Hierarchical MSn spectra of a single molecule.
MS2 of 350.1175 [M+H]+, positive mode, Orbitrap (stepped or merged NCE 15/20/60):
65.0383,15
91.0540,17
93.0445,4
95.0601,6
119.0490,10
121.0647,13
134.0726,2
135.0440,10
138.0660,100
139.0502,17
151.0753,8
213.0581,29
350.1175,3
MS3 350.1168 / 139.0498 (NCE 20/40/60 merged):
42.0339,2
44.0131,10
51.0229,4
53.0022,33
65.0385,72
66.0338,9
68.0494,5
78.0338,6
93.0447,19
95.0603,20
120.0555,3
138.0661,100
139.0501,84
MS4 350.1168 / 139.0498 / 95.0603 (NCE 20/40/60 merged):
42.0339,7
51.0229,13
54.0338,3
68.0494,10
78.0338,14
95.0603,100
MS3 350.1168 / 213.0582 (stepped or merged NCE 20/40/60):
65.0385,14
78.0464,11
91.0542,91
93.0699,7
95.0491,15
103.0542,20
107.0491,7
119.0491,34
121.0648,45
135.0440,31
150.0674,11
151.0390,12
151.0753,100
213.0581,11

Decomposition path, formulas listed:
C16H20N3O4S+, minus C6H7N3O gives C10H13O3S+
Which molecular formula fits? C16H19N3O4S. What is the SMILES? COc1cc(C(C)NC(=O)c2ccc(C)nn2)ccc1S(C)(=O)=O.
